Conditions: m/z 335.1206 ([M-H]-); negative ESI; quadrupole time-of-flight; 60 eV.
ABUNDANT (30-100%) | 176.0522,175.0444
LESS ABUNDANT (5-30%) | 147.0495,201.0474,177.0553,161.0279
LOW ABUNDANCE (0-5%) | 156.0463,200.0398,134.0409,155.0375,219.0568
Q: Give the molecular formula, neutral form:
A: C20H17FN2O2
Q: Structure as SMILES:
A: Cc1cc(F)cc2c(=O)c(C(=O)NC3CCc4ccccc43)c[nH]c12
